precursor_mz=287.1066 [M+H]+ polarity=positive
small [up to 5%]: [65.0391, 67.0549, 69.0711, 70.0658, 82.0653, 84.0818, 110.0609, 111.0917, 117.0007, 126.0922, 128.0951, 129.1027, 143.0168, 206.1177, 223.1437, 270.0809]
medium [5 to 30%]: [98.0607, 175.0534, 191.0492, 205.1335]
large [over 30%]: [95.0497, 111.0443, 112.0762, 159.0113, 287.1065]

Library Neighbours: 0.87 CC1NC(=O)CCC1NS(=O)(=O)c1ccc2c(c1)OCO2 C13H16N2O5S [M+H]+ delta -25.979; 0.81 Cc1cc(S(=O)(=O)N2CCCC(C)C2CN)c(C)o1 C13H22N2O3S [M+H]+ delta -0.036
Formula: C12H18N2O4S
Precursor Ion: C12H19N2O4S+
Fragments: 191.0492 C6H11N2O3S+, 175.0534 C6H11N2O2S+, 159.0113 C6H7O3S+, 129.1027 C6H13N2O+, 112.0762 C6H10NO+, 98.0607 C5H8NO+, 95.0497 C6H7O+, 67.0549 C5H7+
Smiles: Cc1oc(C)cc1S(=O)(=O)NCC1(C)CCC(=O)N1
Instrument: Bruker timsTOF Pro 2
Collision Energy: stepped 20/40/60 eV
Ccs: 166.3
